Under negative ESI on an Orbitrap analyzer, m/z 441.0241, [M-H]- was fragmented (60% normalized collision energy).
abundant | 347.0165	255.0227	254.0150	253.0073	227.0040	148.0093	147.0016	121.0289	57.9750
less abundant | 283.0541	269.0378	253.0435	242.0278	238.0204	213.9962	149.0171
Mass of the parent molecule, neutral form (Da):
442.0327
Report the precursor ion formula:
C17H17N2O6S3-
Annotated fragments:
347.0165 C15H11N2O4S2-, 149.0171 C7H5N2S-, 148.0093 C7H4N2S-, 147.0016 C7H3N2S-, 121.0289 C7H5O2-
Which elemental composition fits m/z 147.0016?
C7H3N2S-
What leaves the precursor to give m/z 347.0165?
C2H6O2S
Which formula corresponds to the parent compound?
C17H18N2O6S3
Count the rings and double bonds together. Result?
10
Functional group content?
methoxy; aniline nitrogen; sulfonamide; benzene ring; thiazole
Proposed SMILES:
N(c1ccc2nc(S(=O)(=O)CC)sc2c1)S(=O)(=O)c1cc(OC)ccc1OC
What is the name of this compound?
N-[2-(ETHANESULFONYL)-1,3-BENZOTHIAZOL-6-YL]-2,5-DIMETHOXYBENZENE-1-SULFONAMIDE
